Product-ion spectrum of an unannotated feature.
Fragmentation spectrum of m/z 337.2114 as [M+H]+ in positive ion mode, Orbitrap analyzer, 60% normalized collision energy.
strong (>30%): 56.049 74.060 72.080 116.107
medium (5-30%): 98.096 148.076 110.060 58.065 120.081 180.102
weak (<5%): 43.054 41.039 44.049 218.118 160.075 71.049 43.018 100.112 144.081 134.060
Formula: C18H28N2O4. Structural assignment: OC(CNC(C)C)COc1ccc(NC(=O)CCC)cc1C(C)=O. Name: acebutolol.
